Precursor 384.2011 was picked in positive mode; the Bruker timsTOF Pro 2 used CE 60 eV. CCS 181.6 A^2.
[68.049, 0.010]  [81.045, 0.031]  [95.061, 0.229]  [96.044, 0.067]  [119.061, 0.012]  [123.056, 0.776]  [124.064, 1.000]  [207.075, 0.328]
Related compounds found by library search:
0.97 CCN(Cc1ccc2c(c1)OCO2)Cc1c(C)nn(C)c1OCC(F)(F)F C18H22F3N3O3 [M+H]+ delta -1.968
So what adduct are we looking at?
[M+H]+
Which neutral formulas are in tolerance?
C18H24F3N5O (+1.4 ppm), C15H28F3N5OS (-7.4 ppm), C16H26FN7OS (+9.0 ppm); 52 CHNOPSFCl formulas within 10 ppm
Deduce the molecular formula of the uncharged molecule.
C18H24F3N5O
Which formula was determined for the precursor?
C18H25F3N5O+
Annotated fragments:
207.075 C8H10F3N2O+, 123.056 C6H7N2O+, 96.044 C5H6NO+, 95.061 C5H7N2+, 81.045 C4H5N2+
Functional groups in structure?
tertiary amine; pyridine; pyrrolidine; pyrazole; trifluoromethyl
Deduced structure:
n1ccccc1NCC1CCN(Cc2c(C)nn(C)c2OCC(F)(F)F)C1
